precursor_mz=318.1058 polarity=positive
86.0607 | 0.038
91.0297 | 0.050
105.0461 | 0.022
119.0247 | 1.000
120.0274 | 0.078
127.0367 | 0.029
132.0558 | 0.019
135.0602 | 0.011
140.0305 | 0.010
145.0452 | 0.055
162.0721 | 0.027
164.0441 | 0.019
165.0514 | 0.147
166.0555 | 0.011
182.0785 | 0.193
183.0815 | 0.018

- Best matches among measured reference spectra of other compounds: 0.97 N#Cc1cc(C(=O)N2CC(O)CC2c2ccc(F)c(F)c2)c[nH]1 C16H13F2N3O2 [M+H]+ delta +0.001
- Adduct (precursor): [M+H]+
- What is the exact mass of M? 317.0976
- What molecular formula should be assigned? C16H13F2N3O2
- Assign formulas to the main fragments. 182.0785 C10H10F2N+, 165.0514 C10H7F2+, 145.0452 C10H6F+
- What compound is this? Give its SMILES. N#Cc1cc(C(=O)N2CC(O)CC2c2cc(F)ccc2F)c[nH]1
- Instrument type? Bruker timsTOF Pro 2
- CE: 40 eV
- CCS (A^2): 173.9
